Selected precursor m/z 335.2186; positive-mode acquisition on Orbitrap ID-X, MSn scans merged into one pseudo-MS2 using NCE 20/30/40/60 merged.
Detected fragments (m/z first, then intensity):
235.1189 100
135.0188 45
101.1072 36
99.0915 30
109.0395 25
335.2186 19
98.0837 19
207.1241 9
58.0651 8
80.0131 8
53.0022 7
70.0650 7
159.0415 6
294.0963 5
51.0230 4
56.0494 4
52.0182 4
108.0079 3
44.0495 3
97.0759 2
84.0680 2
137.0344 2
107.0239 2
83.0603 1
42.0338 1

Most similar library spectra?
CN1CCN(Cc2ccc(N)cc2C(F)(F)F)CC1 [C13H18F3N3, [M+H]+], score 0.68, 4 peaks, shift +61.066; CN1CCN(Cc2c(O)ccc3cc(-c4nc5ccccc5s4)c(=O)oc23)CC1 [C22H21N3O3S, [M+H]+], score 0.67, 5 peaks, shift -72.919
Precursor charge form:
[M+H]+
Give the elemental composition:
C16H26N6O2
Annotated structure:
CN1CCN(C(=O)Cc2[nH]ncc2C(=O)N2CCN(C)CC2)CC1
